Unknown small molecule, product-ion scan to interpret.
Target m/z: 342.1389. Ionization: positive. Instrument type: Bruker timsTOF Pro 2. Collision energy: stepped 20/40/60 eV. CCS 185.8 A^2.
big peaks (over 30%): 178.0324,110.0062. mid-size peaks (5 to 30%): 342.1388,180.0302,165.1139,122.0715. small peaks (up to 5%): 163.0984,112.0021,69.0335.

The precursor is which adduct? [M+H]+
Which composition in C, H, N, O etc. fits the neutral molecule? C17H19N5OS
Structure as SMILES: C1CN(c2ncccn2)CCN1Cc1nc(-c2cccs2)oc1C
